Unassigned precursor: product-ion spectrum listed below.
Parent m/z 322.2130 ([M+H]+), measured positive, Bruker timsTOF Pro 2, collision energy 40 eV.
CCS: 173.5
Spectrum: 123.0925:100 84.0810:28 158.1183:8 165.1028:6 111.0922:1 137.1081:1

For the [M+H]+ case the neutral comes to 322.2130 - 1.0073 = 321.2057 Da.
Formula: C17H27N3O3, +1.5 ppm, RDBE 6 (one of 16 candidates at 10 ppm).
The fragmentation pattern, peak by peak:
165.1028 C9H13N2O+, loss of C8H15NO2
158.1183 C8H16NO2+, loss of C9H12N2O
123.0925 C7H11N2+, loss of C10H17NO3
84.0810 C5H10N+, loss of C12H18N2O3; tetrahydropyridinium (piperidine type)
The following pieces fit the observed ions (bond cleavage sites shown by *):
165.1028 *C(=O)CCc1c(C)nn(C)c1C
158.1183 *N1CCCCC1CC(=O)OC
123.0925 *Cc1c(C)nn(C)c1C
84.0810 *C1CCCCN1*
Result: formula C17H27N3O3, SMILES C(Cc1c(C)nn(C)c1C)C(=O)N1CCCCC1CC(=O)OC
